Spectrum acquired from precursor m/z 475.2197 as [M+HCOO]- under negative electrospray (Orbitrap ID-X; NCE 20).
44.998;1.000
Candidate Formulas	C22H30N4O5 (-0.3 ppm), C23H31FN4OS (+2.9 ppm), C20H35N2O6P (-4.1 ppm); 54 CHNOPSFCl formulas within 5 ppm
Formula	C22H30N4O5
Class	Organoheterocyclic compounds > Azoles > Oxadiazoles
Groups	amide; methoxy; benzene ring; piperidine
Name	1-[3-(4-ETHOXY-3-METHOXYPHENYL)-1,2,4-OXADIAZOL-5-YL]-N-[(OXOLAN-2-YL)METHYL]PIPERIDINE-4-CARBOXAMIDE
Smiles	CCOc1ccc(-c2noc(N3CCC(C(=O)NCC4CCCO4)CC3)n2)cc1OC
